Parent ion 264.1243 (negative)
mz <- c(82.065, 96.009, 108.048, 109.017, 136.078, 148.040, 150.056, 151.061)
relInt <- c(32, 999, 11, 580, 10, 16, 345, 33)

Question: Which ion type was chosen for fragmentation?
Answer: [M-H]-
Question: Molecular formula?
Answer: C14H19NO4
Question: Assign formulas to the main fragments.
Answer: 150.056 C8H8NO2-; 109.017 C5H3NO2-; 96.009 C4H2NO2-; 82.065 C5H8N-
Question: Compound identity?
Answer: 2-(1,3-dioxo-2,3,3a,4,7,7a-hexahydro-1H-isoindol-2-yl)-4-methylpentanoic acid
Question: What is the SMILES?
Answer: CC(C)CC(C(=O)O)N1C(=O)C2CC=CCC2C1=O
Question: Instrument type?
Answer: Bruker timsTOF Pro 2
Question: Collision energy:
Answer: 60 eV
Question: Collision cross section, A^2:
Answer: 163.7
